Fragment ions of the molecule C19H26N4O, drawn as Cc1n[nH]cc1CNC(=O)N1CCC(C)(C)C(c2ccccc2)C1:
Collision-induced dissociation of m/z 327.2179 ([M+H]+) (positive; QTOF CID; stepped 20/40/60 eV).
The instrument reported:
Peak m/z|rel_int|Ion
245.166|60|C15H21N2O+
216.139|100|C14H18NO+
188.144|16|C13H18N+
132.081|14|C9H10N+
105.071|8|C8H9+
95.061|25|C5H7N2+
91.055|41|C7H7+
83.061|64|C4H7N2+
